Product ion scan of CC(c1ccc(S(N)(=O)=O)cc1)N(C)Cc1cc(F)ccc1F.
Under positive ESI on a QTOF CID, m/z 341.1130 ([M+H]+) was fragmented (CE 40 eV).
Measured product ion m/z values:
DOMINANT (above 30% of base peak): 120.0816; 121.0655; 127.0362 [C7H5F2+]; 184.0431 [C8H10NO2S+]
INTERMEDIATE (5-30%): 93.0710; 103.0554; 104.0627; 105.0704 [C8H9+]; 158.0784 [C8H10F2N+]
MINOR (below 5%): 77.0398; 79.9814 [H2NO2S+]; 91.0555; 167.0166 [C8H7O2S+]
CCS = 179.9
